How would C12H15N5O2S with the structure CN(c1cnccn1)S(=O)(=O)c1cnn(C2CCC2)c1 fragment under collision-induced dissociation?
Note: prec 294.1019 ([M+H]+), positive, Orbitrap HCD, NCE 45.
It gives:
[109.063/100; 80.037/39; 81.044/35; 121.076/31; 108.055/27; 55.054/26; 185.038/16; 97.039/6]
